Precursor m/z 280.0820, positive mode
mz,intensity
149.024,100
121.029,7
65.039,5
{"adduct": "[M+H]+", "formula": "C13H13NO6", "groups": "carboxylic acid; amide; benzene ring", "smiles": "O=C(NC1CCOC1C(=O)O)c1cccc2c1OCO2", "instrument": "Bruker timsTOF Pro 2", "collision_energy": "40 eV", "ccs": "156.8"}
